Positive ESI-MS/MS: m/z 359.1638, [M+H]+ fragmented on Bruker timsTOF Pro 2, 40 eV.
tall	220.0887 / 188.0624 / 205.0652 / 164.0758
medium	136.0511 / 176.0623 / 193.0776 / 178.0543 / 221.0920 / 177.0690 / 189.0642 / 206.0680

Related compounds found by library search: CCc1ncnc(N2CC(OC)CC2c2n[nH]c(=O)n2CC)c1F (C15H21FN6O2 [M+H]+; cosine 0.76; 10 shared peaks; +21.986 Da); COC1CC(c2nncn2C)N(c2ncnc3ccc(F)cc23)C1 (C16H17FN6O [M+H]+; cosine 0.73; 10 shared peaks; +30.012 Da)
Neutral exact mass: 358.1554
Formula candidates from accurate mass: C19H23ClN4O (+1.4 ppm), C17H19FN6O2 (+3.3 ppm), C15H29Cl2FN2O2 (-6.9 ppm), C14H20F6N4 (-7.5 ppm); 74 CHNOPSFCl formulas within 10 ppm
Give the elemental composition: C17H19FN6O2
What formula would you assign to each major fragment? 220.0887 C11H11FN3O+, 188.0624 C10H7FN3+, 136.0511 C6H6N3O+
What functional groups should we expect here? methoxy; benzene ring; pyrrolidine; pyrimidine; aryl fluoride
SMILES: CCn1c(C2CC(OC)CN2c2ncnc3ccc(F)cc23)n[nH]c1=O
